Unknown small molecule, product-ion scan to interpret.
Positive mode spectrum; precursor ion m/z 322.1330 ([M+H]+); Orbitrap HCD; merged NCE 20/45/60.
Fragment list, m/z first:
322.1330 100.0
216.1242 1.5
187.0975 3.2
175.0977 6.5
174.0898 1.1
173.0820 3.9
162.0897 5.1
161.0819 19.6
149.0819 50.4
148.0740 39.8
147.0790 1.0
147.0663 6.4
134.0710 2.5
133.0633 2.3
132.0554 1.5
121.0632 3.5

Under [M+H]+, neutral M equals 322.1330 - 1.0073 = 321.1257 Da.
With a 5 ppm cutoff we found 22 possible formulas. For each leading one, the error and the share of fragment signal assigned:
C14H19N5O2S -0.7 ppm, 100%
C12H13F2N9 -1.5 ppm, 100%
C9H20ClN9S +2.0 ppm, 71%
Explained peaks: C14H19N5O2S ties C12H13F2N9. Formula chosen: C14H19N5O2S (-0.7 ppm, RDBE 8).
Interpretation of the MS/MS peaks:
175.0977 C9H11N4+, loss of C5H9NO2S
173.0820 C9H9N4+, loss of C5H11NO2S
162.0897 C8H10N4+, loss of C6H10NO2S
161.0819 C8H9N4+, loss of C6H11NO2S
149.0819 C7H9N4+, loss of C7H11NO2S
148.0740 C7H8N4+, loss of C7H12NO2S
147.0663 C7H7N4+, loss of C7H13NO2S
Candidate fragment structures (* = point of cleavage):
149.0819 *N(*)c1ncnc2c1ccn2C
148.0740 *N(*)c1ncnc2c1ccn2C
147.0663 *N(*)c1ncnc2c1ccn2C
Output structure Cn1ccc2c(N3CCN(S(=O)(=O)C4CC4)CC3)ncnc21, formula C14H19N5O2S.
